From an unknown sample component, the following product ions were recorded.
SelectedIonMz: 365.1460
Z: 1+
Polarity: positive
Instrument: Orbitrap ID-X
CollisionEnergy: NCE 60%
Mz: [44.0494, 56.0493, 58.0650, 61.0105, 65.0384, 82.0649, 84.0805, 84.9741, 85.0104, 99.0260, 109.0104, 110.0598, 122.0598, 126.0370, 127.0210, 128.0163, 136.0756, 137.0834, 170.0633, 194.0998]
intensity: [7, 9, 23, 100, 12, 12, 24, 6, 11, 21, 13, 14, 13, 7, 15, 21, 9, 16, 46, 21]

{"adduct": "[M+H]+", "neutral_mass": "364.1392", "precursor_ion": "C17H25N4OS2+", "fragments": "194.0998 C11H16NS+; 137.0834 C8H11NO+; 122.0598 C7H8NO+; 110.0598 C6H8NO+; 109.0104 C6H5S+; 99.0260 C5H7S+; 84.0805 C5H10N+; 58.0650 C3H8N+", "diagnostic_ions": "84.0805 = tetrahydropyridinium (piperidine type)", "formula": "C17H24N4OS2", "rdbe": "8", "groups": "amide, tertiary amine, piperidine, thiophene", "smiles": "CCCc1nnsc1C(=O)NCCN1CCC(c2cccs2)CC1"}
